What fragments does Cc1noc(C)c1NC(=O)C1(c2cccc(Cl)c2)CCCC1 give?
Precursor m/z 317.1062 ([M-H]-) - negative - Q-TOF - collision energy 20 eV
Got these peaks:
peak 317.107 I=534 C17H18ClN2O2-; peak 276.080 I=372 C15H15ClNO2-; peak 261.057 I=832 C14H12ClNO2-; peak 234.069 I=232; peak 180.023 I=135 C9H7ClNO-; peak 179.063 I=730 C11H12Cl-; peak 138.043 I=999 C6H6N2O2-
Ion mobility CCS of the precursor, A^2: 175.1
